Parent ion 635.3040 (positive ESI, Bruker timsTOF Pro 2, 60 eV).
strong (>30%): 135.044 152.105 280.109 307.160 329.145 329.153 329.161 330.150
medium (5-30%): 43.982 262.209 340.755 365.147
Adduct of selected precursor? [2M+Na]+
What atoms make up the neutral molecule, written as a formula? C16H22N2O4
SMILES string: COC1CCC(C)N(C(=O)NCc2cccc(C(=O)O)c2)C1
Compound: 3-{[(5-methoxy-2-methylpiperidine-1-carbonyl)amino]methyl}benzoic acid
